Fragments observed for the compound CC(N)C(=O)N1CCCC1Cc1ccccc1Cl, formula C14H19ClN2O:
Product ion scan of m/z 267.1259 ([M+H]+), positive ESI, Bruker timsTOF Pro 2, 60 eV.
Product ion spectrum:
- high: 125.016
- mid: 129.071 / 128.063 / 116.063 / 115.055 / 99.001 / 89.039
- low: 151.031 / 143.086
